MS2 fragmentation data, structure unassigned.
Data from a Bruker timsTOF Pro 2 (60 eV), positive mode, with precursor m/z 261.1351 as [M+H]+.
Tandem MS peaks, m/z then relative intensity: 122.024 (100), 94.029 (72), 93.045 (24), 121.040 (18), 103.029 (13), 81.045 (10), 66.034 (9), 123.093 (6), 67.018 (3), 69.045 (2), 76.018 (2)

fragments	122.024 C6H4NO2+; 94.029 C5H4NO+; 93.045 C5H5N2+
formula	C13H16N4O2
rdbe	8
smiles	CC(CNC(=O)c1cccnc1O)Cn1cccn1
